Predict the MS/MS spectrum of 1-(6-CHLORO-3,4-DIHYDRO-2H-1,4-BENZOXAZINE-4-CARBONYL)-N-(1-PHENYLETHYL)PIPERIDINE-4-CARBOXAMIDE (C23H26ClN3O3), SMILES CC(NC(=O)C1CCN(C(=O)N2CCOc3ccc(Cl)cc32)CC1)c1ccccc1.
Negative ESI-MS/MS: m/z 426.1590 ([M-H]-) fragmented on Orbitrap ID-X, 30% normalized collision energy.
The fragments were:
231.149; 66 / 168.021; 100 / 89.024; 10 / 41.998; 8 (CNO-)
